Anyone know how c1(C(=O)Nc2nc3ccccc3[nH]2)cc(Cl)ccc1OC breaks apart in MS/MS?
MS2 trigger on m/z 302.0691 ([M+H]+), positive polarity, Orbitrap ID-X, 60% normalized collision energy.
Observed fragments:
picco 95.0488: 6; picco 105.0445: 2; picco 113.0150: 6; picco 125.9864: 12; picco 129.0099: 8; picco 139.0056: 14; picco 141.0100: 2; picco 169.0051: 100; picco 171.9922: 6
